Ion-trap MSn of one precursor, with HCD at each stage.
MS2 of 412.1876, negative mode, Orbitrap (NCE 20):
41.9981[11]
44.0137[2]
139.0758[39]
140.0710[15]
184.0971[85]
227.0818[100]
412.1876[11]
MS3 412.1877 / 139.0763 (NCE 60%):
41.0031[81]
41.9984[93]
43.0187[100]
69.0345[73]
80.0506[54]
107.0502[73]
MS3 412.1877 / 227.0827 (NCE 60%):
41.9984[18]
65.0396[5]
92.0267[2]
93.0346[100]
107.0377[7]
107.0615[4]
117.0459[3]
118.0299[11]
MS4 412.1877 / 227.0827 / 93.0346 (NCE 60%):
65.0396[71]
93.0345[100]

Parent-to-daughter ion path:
C22H26N3O5-, minus C14H15N3O3 gives C8H11O2-
C22H26N3O5-, minus C9H15NO3 gives C13H11N2O2-, minus C7H6N2O gives C6H5O-
Adduct: [M-H]-
Formula: C22H27N3O5
Smiles: NC(=O)c1ccccc1Oc1ccc(NC(=O)NC(CCO)C2CCOCC2)cc1
